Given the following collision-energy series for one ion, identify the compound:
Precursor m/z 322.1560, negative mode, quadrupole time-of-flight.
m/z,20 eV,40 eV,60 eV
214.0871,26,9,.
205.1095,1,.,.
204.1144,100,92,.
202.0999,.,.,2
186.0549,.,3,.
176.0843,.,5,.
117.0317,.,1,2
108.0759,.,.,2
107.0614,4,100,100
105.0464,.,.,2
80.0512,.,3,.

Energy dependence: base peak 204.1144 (C11H14N3O-) at low CE -> 107.0614 (C6H7N2-) at high CE.
{"adduct": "[M-H]-", "fragments": "214.0871 C13H12NO2-, 204.1144 C11H14N3O-, 107.0614 C6H7N2-", "formula": "C19H21N3O2", "smiles": "Cc1ccnc(NC(=O)C2CCCN2C(=O)Cc2ccccc2)c1"}
